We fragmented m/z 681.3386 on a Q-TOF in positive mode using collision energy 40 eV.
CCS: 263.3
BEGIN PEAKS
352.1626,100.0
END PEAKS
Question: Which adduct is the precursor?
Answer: [2M+Na]+
Question: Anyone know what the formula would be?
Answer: C18H23N3O3
